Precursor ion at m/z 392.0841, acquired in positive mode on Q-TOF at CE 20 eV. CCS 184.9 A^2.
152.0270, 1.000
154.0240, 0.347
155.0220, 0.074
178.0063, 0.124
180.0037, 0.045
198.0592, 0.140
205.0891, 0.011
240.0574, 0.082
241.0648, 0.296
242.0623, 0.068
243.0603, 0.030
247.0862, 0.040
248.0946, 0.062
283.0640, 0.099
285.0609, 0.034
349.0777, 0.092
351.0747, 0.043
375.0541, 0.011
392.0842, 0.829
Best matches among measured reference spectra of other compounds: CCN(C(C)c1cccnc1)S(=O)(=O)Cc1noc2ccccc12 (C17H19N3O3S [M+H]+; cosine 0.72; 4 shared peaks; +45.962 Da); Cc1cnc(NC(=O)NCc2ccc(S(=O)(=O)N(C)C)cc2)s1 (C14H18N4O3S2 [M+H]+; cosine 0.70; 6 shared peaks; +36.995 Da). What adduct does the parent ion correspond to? [M+H]+. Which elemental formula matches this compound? C18H18ClN3O3S. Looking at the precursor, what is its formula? C18H19ClN3O3S+. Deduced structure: CN(C)S(=O)(=O)c1cccc(CNC(=O)c2[nH]c3ccccc3c2Cl)c1.
